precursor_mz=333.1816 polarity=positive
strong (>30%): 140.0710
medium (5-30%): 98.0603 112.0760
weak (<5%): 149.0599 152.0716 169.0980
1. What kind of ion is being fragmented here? [M+H]+
2. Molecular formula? C18H24N2O4
3. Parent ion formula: C18H25N2O4+
4. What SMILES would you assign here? C1(=O)CCC(C(=O)NCCOc2cccc3c2OC(C)(C)C3)CN1
5. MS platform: Bruker timsTOF Pro 2
6. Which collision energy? 40 eV
7. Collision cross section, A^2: 174.4
